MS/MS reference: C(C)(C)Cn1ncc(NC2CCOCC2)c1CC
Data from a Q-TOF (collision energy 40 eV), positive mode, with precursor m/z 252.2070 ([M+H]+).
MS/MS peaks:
67.054;23.8 68.050;9.2 94.065;7.6 95.060;100.0 96.056;10.6 109.076;11.2 110.071;10.2 111.079;57.7 112.087;77.4 124.088;56.7 138.102;15.4 168.150;34.0
Collision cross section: 163.1
